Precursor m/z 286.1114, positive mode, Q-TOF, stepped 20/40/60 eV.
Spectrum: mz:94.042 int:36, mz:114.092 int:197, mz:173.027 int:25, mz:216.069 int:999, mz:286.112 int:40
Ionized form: [M+H]+. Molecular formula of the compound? C13H19NO4S. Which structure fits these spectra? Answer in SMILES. CCCC(=O)NCCOc1ccc(S(C)(=O)=O)cc1.
